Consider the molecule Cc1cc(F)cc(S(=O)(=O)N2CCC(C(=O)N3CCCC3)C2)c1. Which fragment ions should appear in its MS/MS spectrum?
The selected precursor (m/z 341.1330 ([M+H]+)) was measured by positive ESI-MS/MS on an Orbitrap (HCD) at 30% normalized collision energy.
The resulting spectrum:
68.0494 ... 2; 72.0807 ... 100; 126.0913 ... 2;
127.0554 ... 2; 151.1230 ... 10; 173.0069 ... 12;
242.0649 ... 35; 270.0600 ... 7; 288.0708 ... 5;
341.1332 ... 18
